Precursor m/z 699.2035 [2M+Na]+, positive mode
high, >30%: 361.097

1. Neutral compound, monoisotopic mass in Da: 338.1067
2. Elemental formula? C19H15FN2O3
3. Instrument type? Bruker timsTOF Pro 2
4. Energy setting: 20 eV
5. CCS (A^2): 263.0
